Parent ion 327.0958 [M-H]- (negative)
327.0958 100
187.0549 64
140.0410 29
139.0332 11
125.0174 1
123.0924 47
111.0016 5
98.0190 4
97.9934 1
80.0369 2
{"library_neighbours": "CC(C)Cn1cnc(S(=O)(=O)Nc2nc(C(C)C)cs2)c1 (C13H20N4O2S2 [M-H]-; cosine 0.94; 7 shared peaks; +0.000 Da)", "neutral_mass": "328.1028", "formula": "C13H20N4O2S2", "fragments": "187.0549 C7H11N2O2S-, 140.0410 C6H8N2S-, 139.0332 C6H7N2S-, 123.0924 C7H11N2-, 111.0016 C4H3N2S-", "rdbe": "6", "smiles": "CCCc1csc(NS(=O)(=O)c2cn(CC(C)C)cn2)n1", "instrument": "Bruker timsTOF Pro 2", "collision_energy": "20/40/60 eV combined", "ccs": "189.7"}
